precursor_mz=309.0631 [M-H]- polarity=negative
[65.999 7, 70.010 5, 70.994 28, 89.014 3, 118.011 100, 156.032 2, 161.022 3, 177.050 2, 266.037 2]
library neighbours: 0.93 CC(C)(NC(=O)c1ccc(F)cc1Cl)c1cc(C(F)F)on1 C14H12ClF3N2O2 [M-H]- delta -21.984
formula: C13H12F2N4OS
fragments: 118.011 C4H2F2NO-, 70.010 C3HFN-, 65.999 C3NO-
smiles: CCc1nc(NCc2cc(C(F)F)on2)c2ccsc2n1
instrument: Bruker timsTOF Pro 2
collision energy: 60 eV
ccs: 169.1
